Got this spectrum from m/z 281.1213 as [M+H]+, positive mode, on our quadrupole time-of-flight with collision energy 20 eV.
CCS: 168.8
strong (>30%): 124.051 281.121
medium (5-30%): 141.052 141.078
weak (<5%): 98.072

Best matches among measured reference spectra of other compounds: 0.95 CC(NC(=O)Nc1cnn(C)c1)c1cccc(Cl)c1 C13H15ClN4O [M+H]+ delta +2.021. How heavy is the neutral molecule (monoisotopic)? 280.1136. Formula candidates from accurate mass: C13H14F2N4O (+1.6 ppm), C9H21N4O2PS (+6.2 ppm), C13H17FN4S (-6.3 ppm), C8H17FN6O2S (+8.0 ppm); 21 CHNOPSFCl formulas within 10 ppm. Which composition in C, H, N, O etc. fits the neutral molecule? C13H14F2N4O. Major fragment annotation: 141.078 C5H9N4O+, 141.052 C8H7F2+, 124.051 C5H6N3O+. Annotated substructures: urea; benzene ring; pyrazole; aryl fluoride. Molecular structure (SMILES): CC(NC(=O)Nc1cnn(C)c1)c1ccc(F)c(F)c1. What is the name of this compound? 1-[1-(3,4-difluorophenyl)ethyl]-3-(1-methyl-1H-pyrazol-4-yl)urea.
